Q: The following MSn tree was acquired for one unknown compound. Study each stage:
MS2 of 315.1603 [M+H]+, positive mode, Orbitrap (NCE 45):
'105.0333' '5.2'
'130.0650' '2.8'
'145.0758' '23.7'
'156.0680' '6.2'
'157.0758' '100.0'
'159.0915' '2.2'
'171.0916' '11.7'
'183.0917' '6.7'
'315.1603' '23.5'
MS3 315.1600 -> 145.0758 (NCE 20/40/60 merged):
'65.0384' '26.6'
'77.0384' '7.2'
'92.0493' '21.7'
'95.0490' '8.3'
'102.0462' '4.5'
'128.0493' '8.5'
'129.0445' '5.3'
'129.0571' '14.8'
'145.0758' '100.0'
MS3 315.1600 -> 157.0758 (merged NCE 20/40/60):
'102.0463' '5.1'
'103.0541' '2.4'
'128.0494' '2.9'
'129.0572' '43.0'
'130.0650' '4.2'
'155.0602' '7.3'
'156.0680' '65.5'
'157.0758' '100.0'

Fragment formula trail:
C20H19N4+ -(C11H10N2)-> C9H9N2+
C20H19N4+ -(C10H10N2)-> C10H9N2+
1. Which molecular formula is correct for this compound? C20H18N4
2. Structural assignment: Cc1nc2ccccc2n1C1CN(c2ccnc3ccccc23)C1
